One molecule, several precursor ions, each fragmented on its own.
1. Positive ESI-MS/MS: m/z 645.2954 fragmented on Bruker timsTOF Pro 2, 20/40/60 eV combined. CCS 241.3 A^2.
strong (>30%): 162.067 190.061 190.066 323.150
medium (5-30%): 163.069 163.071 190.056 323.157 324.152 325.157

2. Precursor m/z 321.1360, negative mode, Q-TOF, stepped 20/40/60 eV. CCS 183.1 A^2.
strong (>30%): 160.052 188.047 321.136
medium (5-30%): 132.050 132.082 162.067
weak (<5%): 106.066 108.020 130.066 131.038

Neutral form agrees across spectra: 322.1441 from 645.2954 as [2M+H]+; 322.1433 from 321.1360 as [M-H]-.
- Which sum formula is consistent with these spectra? C18H18N4O2
- Give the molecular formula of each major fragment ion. from the [2M+H]+ precursor, 323.150 C18H19N4O2+, 190.061 C9H8N3O2+, 162.067 C8H8N3O+
- Connectivity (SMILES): Cc1[nH]c2ccnn2c(=O)c1CC(=O)Nc1ccc2c(c1)CCC2
